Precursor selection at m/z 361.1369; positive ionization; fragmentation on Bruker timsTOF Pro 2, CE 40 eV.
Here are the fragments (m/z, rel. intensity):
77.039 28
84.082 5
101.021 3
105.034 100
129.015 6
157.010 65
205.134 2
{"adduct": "[M+H]+", "neutral_mass": "360.1285", "precursor_ion": "C19H19F2N2O3+", "fragments": "157.010 C7H3F2O2+, 129.015 C6H3F2O+, 84.082 C5H10N+", "diagnostic_ions": "84.082 = tetrahydropyridinium (piperidine type)", "formula": "C19H18F2N2O3", "rdbe": "11", "groups": "amide; phenol; benzene ring; piperidine; aryl fluoride", "smiles": "c1cccc(C(=O)NC2CCN(C(=O)c3cc(F)c(O)c(F)c3)CC2)c1"}
